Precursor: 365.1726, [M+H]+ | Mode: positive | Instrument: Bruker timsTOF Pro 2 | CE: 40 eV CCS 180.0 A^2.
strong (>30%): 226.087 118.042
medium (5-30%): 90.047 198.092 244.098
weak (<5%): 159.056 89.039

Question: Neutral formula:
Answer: C19H20N6O2
Question: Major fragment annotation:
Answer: 226.087 C14H12NO2+, 198.092 C13H12NO+, 90.047 C7H6+
Question: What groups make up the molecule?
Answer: amide; benzene ring; pyridine; pyrrolidine
Question: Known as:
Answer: 2-methyl-5-({3-[(2S)-2-(1H-1,2,3,4-tetrazol-5-yl)pyrrolidine-1-carbonyl]phenyl}methoxy)pyridine
Question: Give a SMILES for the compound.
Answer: Cc1ccc(OCc2cccc(C(=O)N3CCCC3c3nnn[nH]3)c2)cn1
